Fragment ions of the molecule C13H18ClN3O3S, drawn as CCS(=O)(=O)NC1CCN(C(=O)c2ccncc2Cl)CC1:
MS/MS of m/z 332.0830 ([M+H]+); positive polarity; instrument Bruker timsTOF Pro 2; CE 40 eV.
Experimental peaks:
INTENSE, 30-100%	114.0112 [C5H5ClN+] 139.9904 [C6H3ClNO+]
MODERATE, 5-30%	82.0660 [C5H8N+] 111.9953 [C5H3ClN+] 113.0030 127.0190 140.0269 161.0717 [C9H9N2O+] 183.0327 [C8H8ClN2O+] 187.0876 223.0641 [C11H12ClN2O+] 240.0906 [C11H15ClN3O+] 332.0837 [C13H19ClN3O3S+]
FAINT, 0-5%	78.0349 [C5H4N+] 133.0767 [C8H9N2+] 169.0169 [C7H6ClN2O+] 204.1139 [C11H14N3O+]
CCS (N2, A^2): 172.1
